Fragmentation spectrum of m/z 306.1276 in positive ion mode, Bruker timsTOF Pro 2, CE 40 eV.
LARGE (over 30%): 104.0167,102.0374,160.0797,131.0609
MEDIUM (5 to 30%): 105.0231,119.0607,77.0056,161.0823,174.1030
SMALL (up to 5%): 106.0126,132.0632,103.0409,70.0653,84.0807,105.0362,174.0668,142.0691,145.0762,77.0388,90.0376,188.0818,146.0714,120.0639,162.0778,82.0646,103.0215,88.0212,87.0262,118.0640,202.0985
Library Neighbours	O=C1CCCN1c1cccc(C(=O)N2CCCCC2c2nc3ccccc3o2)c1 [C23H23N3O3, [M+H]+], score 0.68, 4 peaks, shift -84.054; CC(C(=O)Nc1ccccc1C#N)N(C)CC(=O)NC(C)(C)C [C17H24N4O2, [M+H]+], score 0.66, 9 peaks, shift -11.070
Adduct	[M+H]+
Formula	C15H19N3O2S
Fragments	174.1030 C10H12N3+; 160.0797 C7H14NOS+; 131.0609 C8H7N2+; 119.0607 C7H7N2+; 104.0167 C3H6NOS+; 102.0374 C4H8NS+; 77.0056 C2H5OS+; 70.0653 C4H8N+
Smiles	CC1(C)CS(=O)CCN1Cc1nc(-c2ccccc2)no1
Name	3,3-dimethyl-4-[(3-phenyl-1,2,4-oxadiazol-5-yl)methyl]-1lambda4-thiomorpholin-1-one
